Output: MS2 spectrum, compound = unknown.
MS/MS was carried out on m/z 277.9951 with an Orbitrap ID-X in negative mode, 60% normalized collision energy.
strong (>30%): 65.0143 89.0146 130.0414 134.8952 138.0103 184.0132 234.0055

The [M-H]- assignment implies a neutral mass of 277.9951 + 1.0073 = 279.0024 Da.
Accurate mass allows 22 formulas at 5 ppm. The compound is C9H5ClF3N3O2 (+0.5 ppm, 7 rings plus double bonds).
Main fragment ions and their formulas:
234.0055 C8H4ClF3N3-, loss of carbon dioxide (CO2)
184.0132 C7HF3N3-, loss of C2H3ClO2
130.0414 C7H4N3-, loss of C2ClF3O2
Substructures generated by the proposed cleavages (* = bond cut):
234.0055 *c1nn2c(C(F)(F)F)cc(C)nc2c1Cl
Our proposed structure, Cc1cc(C(F)(F)F)n2nc(C(=O)O)c(Cl)c2n1, matches the formula C9H5ClF3N3O2.
